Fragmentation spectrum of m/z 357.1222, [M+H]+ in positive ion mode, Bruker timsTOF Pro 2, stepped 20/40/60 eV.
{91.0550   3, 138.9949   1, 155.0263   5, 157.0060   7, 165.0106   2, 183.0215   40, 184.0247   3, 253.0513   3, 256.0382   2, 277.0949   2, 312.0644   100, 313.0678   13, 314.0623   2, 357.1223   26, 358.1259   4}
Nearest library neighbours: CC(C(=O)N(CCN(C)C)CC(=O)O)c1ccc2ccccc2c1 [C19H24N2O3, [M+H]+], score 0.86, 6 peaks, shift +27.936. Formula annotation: C16H21ClN2O5. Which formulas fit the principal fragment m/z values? 312.0644 C14H15ClNO5+, 183.0215 C9H8ClO2+, 157.0060 C7H6ClO2+. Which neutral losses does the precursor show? C2H7N (dimethylamine or ethylamine) to 312.0644. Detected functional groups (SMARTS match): carboxylic acid, amide, tertiary amine, benzene ring, aryl chloride. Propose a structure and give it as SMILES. CN(C)CCN(CC(=O)O)C(=O)Cc1cc(Cl)c2c(c1)OCCO2. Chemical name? 2-[2-(8-chloro-2,3-dihydro-1,4-benzodioxin-6-yl)-N-[2-(dimethylamino)ethyl]acetamido]acetic acid.
